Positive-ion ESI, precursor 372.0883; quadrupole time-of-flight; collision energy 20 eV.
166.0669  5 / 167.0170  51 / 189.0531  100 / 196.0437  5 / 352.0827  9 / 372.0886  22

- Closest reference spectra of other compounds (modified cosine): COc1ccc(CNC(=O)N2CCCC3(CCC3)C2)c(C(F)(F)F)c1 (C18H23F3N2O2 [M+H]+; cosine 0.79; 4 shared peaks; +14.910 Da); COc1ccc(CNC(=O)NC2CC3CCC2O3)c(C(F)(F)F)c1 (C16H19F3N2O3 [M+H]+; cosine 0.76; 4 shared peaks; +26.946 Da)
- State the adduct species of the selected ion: [M+H]+
- Neutral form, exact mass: 371.0803
- what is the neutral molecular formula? C17H16F3NO3S
- Losses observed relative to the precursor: FH (hydrogen fluoride) to 352.0827
- Calc. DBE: 9
- Structure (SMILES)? COc1ccc(CNC(=O)c2cc3c(s2)CCOC3)c(C(F)(F)F)c1
- Common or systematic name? N-{[4-methoxy-2-(trifluoromethyl)phenyl]methyl}-4H,6H,7H-thieno[3,2-c]pyran-2-carboxamide
